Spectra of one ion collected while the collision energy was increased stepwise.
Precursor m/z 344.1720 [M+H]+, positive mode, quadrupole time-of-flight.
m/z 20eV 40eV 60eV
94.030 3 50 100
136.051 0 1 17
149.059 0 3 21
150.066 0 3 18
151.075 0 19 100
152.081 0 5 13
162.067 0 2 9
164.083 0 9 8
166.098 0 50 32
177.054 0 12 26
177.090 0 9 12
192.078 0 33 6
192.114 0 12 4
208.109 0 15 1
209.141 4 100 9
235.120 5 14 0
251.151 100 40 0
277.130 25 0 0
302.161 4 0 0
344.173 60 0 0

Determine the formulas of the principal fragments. 277.130 C13H17N4O3+, 251.151 C12H19N4O2+, 235.120 C11H15N4O2+, 209.141 C10H17N4O+, 208.109 C10H14N3O2+, 192.114 C10H14N3O+, 192.078 C9H10N3O2+, 166.098 C8H12N3O+
State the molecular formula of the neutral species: C17H21N5O3
What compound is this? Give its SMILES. COc1ccc(NC(=O)c2ccc[nH]2)c(N2CCN(C(C)=O)CC2)n1
